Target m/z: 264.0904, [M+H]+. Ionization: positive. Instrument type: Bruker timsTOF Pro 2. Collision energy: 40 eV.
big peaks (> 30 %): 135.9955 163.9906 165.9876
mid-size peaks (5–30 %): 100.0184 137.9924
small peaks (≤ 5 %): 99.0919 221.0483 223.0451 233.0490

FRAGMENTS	221.0483 C11H10ClN2O+; 163.9906 C8H3ClNO+; 135.9955 C7H3ClN+; 100.0184 C7H2N+
FORMULA	C13H14ClN3O
RDBE	8
NAME	2-chloro-5-(4-methylpiperazine-1-carbonyl)benzonitrile
SMILES	c1(C#N)cc(C(=O)N2CCN(C)CC2)ccc1Cl
